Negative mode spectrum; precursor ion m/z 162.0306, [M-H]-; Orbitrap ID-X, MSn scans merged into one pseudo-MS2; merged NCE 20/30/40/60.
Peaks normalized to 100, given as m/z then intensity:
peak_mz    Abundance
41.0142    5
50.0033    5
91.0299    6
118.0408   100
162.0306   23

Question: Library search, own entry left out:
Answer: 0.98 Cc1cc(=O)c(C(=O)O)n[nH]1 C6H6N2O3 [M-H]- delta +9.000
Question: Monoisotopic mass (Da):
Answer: 163.0382
Question: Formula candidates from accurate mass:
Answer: C7H5N3O2 (-1.8 ppm)
Question: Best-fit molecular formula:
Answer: C7H5N3O2
Question: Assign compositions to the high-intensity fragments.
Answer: 118.0408 C6H4N3-
Question: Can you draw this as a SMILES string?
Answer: O=C(O)c1cnc2nc[nH]c2c1
Question: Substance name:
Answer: 3H-IMIDAZO[4,5-B]PYRIDINE-6-CARBOXYLIC ACID
